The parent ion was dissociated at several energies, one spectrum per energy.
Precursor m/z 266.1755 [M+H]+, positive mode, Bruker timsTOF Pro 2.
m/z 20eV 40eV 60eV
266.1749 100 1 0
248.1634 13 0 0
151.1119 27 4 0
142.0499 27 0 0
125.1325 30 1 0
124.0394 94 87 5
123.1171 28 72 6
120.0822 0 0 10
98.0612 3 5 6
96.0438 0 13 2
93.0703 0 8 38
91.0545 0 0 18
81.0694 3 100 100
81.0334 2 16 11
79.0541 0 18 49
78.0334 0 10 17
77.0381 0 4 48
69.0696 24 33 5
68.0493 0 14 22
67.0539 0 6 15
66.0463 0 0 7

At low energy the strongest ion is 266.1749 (C15H24NO3+), but at high energy 81.0694 (C6H9+) outgrows it.
- For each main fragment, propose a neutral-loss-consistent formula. 248.1634 C15H22NO2+; 151.1119 C10H15O+; 142.0499 C6H8NO3+; 125.1325 C9H17+; 124.0394 C6H6NO2+; 123.1171 C9H15+; 96.0438 C5H6NO+; 93.0703 C7H9+
- Which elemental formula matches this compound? C15H23NO3
- Best-matching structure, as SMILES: CC(C)=CC1C(C(=O)NC2CC(C(=O)O)C2)C1(C)C
